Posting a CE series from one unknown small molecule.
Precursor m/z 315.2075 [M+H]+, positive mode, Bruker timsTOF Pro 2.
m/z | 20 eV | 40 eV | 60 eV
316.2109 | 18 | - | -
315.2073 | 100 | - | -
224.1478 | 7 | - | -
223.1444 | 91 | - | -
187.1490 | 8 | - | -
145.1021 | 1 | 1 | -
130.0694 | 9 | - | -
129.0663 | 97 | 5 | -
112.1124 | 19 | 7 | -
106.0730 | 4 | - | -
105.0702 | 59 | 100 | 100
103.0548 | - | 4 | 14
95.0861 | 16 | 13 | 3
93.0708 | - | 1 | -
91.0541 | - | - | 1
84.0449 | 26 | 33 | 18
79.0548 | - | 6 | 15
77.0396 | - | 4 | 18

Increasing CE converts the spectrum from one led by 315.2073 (C19H27N2O2+) to one led by 105.0702 (C8H9+).
Q: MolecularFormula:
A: C19H26N2O2
Q: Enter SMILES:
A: Cc1ccccc1C1(CNC(=O)C2CCC(=O)N2)CCCCC1
